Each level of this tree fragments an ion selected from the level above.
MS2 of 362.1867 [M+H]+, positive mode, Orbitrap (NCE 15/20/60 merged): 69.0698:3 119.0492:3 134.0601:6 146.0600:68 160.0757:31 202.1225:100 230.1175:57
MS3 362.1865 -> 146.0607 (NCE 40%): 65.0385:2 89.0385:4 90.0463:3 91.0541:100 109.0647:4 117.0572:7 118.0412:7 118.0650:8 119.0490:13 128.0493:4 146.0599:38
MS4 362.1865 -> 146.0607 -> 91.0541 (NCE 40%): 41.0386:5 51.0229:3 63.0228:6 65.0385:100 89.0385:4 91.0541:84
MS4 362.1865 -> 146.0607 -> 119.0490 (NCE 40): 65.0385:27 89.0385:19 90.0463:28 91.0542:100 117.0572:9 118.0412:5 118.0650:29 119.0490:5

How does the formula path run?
C22H24N3O2+ -(C13H16N2O)-> C9H8NO+ -(C2HNO)-> C7H7+
C22H24N3O2+ -(C13H16N2O)-> C9H8NO+ -(CHN)-> C8H7O+
{"formula": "C22H23N3O2", "class": "Carboxylic acids and derivatives", "smiles": "CC(C)CC(C(=O)Nc1ccc2[nH]ccc2c1)N1Cc2ccccc2C1=O"}
